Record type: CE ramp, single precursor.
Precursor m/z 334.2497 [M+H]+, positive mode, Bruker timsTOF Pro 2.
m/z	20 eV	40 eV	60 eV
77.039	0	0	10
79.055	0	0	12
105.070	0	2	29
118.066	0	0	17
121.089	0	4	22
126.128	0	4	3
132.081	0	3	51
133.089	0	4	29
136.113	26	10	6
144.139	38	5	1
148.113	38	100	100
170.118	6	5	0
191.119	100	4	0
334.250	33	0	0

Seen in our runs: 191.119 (C11H15N2O+) tops the low-energy scan, 148.113 (C10H14N+) tops the high-energy scan.
{"fragments": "191.119 C11H15N2O+, 148.113 C10H14N+, 144.139 C8H18NO+, 136.113 C9H14N+, 133.089 C9H11N+, 132.081 C9H10N+, 121.089 C8H11N+, 118.066 C8H8N+", "formula": "C19H31N3O2", "smiles": "CCC1(CO)CCN(C(=O)NCc2ccc(C)cc2N(C)C)CC1"}
